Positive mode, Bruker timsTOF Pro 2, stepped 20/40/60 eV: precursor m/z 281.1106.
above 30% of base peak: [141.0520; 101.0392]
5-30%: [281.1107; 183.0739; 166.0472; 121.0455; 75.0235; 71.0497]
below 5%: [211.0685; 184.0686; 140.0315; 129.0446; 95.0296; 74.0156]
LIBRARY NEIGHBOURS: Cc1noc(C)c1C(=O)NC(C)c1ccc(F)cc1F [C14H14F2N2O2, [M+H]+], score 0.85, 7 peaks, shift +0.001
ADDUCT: [M+H]+
CANDIDATE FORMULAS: C14H14F2N2O2 (+3.5 ppm), C10H21N2O3PS (+8.1 ppm), C9H17FN4O3S (+9.9 ppm); 29 CHNOPSFCl formulas within 10 ppm
FORMULA: C14H14F2N2O2
SMILES: CC(c1noc(C2CCCO2)n1)c1c(F)cccc1F
